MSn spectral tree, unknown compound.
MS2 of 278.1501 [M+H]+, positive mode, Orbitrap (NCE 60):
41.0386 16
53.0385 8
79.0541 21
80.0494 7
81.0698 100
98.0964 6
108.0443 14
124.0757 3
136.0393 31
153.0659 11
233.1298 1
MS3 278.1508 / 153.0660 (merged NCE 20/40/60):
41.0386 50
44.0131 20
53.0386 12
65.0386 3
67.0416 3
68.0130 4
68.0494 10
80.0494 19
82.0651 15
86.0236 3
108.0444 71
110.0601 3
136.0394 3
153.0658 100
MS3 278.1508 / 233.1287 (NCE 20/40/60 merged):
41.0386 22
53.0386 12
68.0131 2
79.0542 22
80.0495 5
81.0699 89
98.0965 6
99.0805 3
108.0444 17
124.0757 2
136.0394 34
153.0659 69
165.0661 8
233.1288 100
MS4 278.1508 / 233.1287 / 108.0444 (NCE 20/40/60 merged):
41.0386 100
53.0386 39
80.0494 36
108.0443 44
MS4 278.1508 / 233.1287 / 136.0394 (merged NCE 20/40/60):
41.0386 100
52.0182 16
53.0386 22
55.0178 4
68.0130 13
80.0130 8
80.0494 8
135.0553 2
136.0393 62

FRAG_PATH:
C14H20N3O3+, minus C7H11NO gives C7H9N2O2+
C14H20N3O3+, minus CH3NO gives C13H17N2O2+, minus C7H11NO gives C6H6NO+
C14H20N3O3+, minus CH3NO gives C13H17N2O2+, minus C6H11N gives C7H6NO2+
Which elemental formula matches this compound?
C14H19N3O3
Translate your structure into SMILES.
NC(=O)C1(NC(=O)c2cc(C3CC3)no2)CCCCC1
